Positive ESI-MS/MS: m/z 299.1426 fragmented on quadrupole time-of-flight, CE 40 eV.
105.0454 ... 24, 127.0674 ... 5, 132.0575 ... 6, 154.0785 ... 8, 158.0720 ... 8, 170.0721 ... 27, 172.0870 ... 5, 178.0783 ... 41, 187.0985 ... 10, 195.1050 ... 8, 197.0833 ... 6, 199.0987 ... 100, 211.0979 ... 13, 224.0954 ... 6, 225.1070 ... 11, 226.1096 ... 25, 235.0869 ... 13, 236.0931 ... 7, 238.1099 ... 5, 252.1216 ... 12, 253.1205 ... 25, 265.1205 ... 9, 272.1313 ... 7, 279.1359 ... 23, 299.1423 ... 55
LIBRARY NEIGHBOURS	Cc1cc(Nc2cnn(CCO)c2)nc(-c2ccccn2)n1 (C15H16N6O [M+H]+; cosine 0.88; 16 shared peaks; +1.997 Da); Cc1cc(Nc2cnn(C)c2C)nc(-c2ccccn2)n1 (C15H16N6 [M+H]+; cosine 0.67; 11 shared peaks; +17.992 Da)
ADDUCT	[M+H]+
NEUTRAL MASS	298.1342
FORMULA	C15H15FN6
SMILES	Cc1cc(Nc2cnn(CCF)c2)nc(-c2ccccn2)n1
